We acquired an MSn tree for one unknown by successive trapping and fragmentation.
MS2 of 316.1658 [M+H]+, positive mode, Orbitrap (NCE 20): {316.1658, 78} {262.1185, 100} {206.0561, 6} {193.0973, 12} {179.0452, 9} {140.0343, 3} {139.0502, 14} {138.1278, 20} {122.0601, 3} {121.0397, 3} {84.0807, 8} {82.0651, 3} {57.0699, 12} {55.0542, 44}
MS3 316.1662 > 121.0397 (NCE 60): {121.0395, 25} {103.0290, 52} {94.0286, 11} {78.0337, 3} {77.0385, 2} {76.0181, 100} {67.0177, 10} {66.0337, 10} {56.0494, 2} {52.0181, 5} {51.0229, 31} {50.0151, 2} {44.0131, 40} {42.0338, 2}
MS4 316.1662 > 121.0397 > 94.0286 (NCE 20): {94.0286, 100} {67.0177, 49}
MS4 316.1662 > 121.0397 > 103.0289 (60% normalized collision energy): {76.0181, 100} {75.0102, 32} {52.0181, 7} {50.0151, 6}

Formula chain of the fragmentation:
C17H22N3O3+ -(C11H17NO2)-> C6H5N2O+ -(CHN)-> C5H4NO+
C17H22N3O3+ -(C11H17NO2)-> C6H5N2O+ -(H2O)-> C6H3N2+
{"formula": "C17H21N3O3", "smiles": "CC(C)(C)c1cc(NC(=O)c2ccnc(OCC3CC3)c2)on1"}
